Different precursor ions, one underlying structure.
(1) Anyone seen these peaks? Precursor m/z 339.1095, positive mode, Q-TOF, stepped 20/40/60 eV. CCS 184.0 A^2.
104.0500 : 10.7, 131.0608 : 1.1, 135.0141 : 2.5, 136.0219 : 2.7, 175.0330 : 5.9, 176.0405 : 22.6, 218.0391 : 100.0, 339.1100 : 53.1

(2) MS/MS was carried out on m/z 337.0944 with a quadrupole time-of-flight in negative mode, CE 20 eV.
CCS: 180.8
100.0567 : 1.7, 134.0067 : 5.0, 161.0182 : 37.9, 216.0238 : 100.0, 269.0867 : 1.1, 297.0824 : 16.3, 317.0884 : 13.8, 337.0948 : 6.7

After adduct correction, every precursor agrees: 338.1022 from 339.1095 as [M+H]+; 338.1017 from 337.0944 as [M-H]-.
Q: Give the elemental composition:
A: C15H16F2N4OS
Q: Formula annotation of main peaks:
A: from the [M+H]+ precursor, 218.0391 C10H8N3OS+, 176.0405 C9H8N2S+, 175.0330 C9H7N2S+
Q: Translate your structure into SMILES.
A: O=C(NCc1nc(-c2ccncc2)cs1)N1CCCC1C(F)F
Q: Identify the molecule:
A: (2S)-2-(difluoromethyl)-N-{[4-(pyridin-4-yl)-1,3-thiazol-2-yl]methyl}pyrrolidine-1-carboxamide
